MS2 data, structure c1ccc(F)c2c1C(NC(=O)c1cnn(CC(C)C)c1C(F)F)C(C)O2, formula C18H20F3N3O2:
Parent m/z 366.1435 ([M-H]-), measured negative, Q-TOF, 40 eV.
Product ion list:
# big peaks, >30%
111.025 [C6H4FO-],125.040 [C7H6FO-],133.028,133.077 [C8H9N2-],138.011 [C5HFN3O-],149.041 [C9H6FO-],173.089 [C8H11F2N2-],176.052 [C10H7FNO-]
